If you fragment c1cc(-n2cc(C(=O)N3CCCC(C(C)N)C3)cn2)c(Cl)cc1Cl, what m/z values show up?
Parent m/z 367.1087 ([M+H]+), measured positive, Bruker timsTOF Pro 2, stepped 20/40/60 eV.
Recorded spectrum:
strong (>30%): 238.9784 [C10H5Cl2N2O+] 350.0826 [C17H18Cl2N3O+]
medium (5-30%): 367.1097 [C17H21Cl2N4O+] 176.0141 171.9720 183.9722
